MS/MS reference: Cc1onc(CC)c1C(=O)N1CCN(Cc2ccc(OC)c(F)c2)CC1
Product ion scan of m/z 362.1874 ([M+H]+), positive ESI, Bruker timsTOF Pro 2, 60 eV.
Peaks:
[77.0387, 27] = C6H5+ / [91.0548, 4] / [95.0297, 2] = C6H4F+ / [96.0377, 11] = C6H5F+ / [105.0340, 17] = C7H5O+ / [109.0455, 7] = C7H6F+ / [124.0325, 7] / [139.0560, 100] = C8H8FO+
Ion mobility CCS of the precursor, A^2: 193.5
